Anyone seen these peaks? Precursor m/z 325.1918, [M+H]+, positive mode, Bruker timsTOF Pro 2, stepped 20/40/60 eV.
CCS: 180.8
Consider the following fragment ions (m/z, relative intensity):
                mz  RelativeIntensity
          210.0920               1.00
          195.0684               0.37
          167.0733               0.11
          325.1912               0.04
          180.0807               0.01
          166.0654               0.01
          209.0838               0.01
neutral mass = 324.1838
precursor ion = C20H25N2O2+
formula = C20H24N2O2
rdbe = 10
smiles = CC(NC(=O)c1ccccc1N(C)c1ccccc1)C1CCCO1
